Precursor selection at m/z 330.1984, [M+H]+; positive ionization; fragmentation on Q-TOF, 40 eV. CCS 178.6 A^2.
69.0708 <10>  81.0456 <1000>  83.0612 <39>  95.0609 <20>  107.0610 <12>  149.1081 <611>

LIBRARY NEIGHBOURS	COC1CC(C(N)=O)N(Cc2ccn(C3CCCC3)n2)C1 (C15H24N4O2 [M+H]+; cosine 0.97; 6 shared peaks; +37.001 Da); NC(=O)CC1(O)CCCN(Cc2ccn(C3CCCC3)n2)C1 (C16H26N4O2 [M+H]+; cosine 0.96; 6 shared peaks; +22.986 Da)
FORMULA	C19H24FN3O
FRAGMENTS	83.0612 C4H7N2+
SMILES	OC1CC(c2cccc(F)c2)N(Cc2ccn(C3CCCC3)n2)C1
NAME	1-[(1-cyclopentyl-1H-pyrazol-3-yl)methyl]-5-(3-fluorophenyl)pyrrolidin-3-ol
